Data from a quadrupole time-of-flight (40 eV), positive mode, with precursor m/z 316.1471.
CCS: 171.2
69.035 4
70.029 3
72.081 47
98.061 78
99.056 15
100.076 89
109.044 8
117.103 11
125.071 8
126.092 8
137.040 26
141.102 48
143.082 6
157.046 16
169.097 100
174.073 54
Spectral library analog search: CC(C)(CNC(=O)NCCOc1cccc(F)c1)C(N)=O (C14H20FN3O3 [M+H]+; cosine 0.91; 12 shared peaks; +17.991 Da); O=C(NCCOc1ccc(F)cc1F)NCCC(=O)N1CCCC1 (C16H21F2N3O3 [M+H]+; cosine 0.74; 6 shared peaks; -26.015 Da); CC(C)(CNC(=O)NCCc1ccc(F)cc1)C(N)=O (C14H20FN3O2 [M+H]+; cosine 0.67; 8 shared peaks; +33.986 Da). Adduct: [M+H]+. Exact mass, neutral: 315.1394. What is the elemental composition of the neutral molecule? C14H19F2N3O3. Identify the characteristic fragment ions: 109.044 = fluorobenzyl. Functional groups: amide; urea; benzene ring; aryl fluoride. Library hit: 3-({[2-(3,4-difluorophenoxy)ethyl]carbamoyl}amino)-2,2-dimethylpropanamide. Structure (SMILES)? CC(C)(CNC(=O)NCCOc1ccc(F)c(F)c1)C(N)=O.
